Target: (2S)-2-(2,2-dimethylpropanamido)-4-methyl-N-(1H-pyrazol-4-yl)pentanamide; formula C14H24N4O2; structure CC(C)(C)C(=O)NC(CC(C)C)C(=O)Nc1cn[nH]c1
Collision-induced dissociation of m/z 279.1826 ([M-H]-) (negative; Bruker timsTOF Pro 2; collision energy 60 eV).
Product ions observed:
strong (>30%): 82.0413 92.0262 108.0200
medium (5-30%): 100.0764 110.0381 134.0333 137.0465 152.0444
